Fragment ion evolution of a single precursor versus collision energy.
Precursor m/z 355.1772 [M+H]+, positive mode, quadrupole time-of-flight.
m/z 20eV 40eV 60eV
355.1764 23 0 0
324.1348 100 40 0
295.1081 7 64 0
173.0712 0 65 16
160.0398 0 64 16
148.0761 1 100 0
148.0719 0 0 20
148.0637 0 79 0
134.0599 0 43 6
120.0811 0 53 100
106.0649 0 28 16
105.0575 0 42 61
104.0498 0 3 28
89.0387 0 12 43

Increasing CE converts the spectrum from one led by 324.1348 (C18H18N3O3+) to one led by 120.0811 (C8H10N+).
Exercise: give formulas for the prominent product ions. 324.1348 C18H18N3O3+; 295.1081 C17H15N2O3+; 173.0712 C10H9N2O+; 160.0398 C9H6NO2+; 148.0761 C9H10NO+; 148.0637 C8H8N2O+; 134.0599 C8H8NO+; 120.0811 C8H10N+. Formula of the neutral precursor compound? C19H22N4O3. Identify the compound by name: N-methyl-4-{[({[4-(methylcarbamoyl)phenyl]methyl}carbamoyl)amino]methyl}benzamide. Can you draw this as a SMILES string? CNC(=O)c1ccc(CNC(=O)NCc2ccc(C(=O)NC)cc2)cc1.
